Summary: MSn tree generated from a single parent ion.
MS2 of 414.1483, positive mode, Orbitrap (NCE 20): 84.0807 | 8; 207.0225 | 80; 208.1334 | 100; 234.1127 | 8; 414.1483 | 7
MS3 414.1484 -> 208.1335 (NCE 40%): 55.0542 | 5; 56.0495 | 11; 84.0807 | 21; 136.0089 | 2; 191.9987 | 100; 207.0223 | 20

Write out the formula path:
C21H24N3O4S+ -(C9H6N2O2S)-> C12H18NO2+
Anyone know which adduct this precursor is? [M+H]+. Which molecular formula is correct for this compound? C21H23N3O4S. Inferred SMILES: COc1ccc(OC2CCN(C(=O)Nc3nc4c(OC)cccc4s3)CC2)cc1.
